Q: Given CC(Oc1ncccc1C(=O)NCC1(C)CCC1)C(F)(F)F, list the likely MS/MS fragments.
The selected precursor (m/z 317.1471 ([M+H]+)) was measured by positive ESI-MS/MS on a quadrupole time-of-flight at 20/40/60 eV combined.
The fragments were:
83.086 (2); 94.029 (18); 122.024 (56); 139.051 (2); 198.036 (3); 218.043 (100); 235.070 (54); 317.148 (77)
CCS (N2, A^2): 168.4
